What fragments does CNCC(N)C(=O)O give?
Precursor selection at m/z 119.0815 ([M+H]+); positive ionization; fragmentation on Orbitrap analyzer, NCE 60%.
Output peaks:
<peaks>
> 42.0336; 0.21
> 44.0493; 1.00
> 56.0492; 0.09
> 58.0284; 0.06
> 76.0389; 0.02
> 88.0390; 0.02
</peaks>
